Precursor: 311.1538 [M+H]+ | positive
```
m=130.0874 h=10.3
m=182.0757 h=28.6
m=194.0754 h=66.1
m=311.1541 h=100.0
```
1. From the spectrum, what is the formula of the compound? C14H22N4O2S
2. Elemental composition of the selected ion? C14H23N4O2S+
3. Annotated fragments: 194.0754 C9H12N3S+, 182.0757 C8H12N3S+, 130.0874 C6H12NO2+
4. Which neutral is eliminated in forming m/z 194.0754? C5H11NO2
5. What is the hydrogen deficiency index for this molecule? 6
6. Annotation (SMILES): Cc1nn2c(CN3CCOCC3CO)c(C(C)C)nc2s1
7. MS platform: Bruker timsTOF Pro 2
8. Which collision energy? 20 eV
9. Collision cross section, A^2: 172.3
